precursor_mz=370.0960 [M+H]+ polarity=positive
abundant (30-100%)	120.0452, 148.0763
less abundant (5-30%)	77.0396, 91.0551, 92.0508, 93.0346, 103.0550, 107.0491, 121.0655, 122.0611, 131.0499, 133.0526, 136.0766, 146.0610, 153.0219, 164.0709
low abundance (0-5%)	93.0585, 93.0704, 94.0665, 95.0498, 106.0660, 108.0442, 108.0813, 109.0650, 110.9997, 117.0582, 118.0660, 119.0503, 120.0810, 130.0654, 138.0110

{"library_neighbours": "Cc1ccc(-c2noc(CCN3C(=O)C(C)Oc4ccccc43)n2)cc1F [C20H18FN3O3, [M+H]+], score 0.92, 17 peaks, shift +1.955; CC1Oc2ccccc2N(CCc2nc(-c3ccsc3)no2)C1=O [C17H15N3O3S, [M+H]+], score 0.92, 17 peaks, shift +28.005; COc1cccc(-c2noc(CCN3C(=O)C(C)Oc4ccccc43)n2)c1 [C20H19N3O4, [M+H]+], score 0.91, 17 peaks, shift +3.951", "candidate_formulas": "C19H16ClN3O3 (+1.9 ppm), C9H22ClF2N5O2S2 (+4.3 ppm), C12H10F3N9O2 (-6.0 ppm), C14H13F6N3O2 (-6.7 ppm), C13H14F2N7O2P (-7.4 ppm); 129 CHNOPSFCl formulas within 10 ppm", "formula": "C19H16ClN3O3", "precursor_ion": "C19H17ClN3O3+", "fragments": "148.0763 C9H10NO+; 146.0610 C9H8NO+; 136.0766 C8H10NO+; 120.0452 C7H6NO+; 103.0550 C8H7+", "smiles": "CC1Oc2ccccc2N(CCc2nc(-c3cccc(Cl)c3)no2)C1=O", "instrument": "Bruker timsTOF Pro 2", "collision_energy": "60 eV", "ccs": "183.9"}
